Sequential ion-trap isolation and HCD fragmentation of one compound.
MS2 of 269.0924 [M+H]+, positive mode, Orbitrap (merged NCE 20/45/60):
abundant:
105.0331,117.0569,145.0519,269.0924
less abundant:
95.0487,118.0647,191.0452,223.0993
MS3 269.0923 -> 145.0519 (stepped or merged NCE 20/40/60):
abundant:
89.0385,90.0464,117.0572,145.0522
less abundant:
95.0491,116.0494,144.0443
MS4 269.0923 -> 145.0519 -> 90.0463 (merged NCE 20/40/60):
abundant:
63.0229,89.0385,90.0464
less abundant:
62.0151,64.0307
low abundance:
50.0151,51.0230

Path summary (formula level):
C15H13N2O3+ -(C6H6NO2)-> C9H7NO+ -(C2HNO)-> C7H6+
- Based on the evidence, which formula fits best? C15H12N2O3
- Annotation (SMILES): O=C(C=CNc1cccc([N+](=O)[O-])c1)c1ccccc1
